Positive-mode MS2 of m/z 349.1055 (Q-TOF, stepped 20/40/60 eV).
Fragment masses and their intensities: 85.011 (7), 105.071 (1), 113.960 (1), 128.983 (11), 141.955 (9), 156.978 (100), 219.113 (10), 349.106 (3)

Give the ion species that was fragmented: [M+H]+
Give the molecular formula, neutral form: C17H20N2O2S2
Can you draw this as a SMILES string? CSc1ccsc1C(=O)Nc1cccc(NC(=O)C(C)(C)C)c1
